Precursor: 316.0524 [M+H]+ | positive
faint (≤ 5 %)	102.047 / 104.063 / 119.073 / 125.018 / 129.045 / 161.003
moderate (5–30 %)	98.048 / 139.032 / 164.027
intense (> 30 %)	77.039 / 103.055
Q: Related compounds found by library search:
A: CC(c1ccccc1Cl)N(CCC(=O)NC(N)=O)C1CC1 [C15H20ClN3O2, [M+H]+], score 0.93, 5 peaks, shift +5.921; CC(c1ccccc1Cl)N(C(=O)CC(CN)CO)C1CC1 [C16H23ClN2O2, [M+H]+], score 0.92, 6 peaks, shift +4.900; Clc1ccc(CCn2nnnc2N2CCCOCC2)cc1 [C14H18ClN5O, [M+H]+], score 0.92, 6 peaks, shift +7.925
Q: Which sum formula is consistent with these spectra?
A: C12H14ClN3O3S
Q: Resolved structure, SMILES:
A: Cc1onc(N)c1S(=O)(=O)NCCc1cccc(Cl)c1
Q: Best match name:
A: 3-amino-N-[2-(3-chlorophenyl)ethyl]-5-methyl-1,2-oxazole-4-sulfonamide
Q: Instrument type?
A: Bruker timsTOF Pro 2
Q: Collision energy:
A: 60 eV
Q: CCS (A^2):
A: 157.7
